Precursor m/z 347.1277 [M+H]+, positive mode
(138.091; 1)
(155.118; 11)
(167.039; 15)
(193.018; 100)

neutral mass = 346.1212
formula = C15H18N6O2S
fragments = 193.018 C7H5N4OS+, 167.039 C6H7N4S+, 155.118 C8H15N2O+
smiles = O=C1CCC(NC(=O)Nc2cn[nH]c2-c2nccs2)C2(CCC2)N1
instrument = Orbitrap ID-X
collision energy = 20% (normalized)
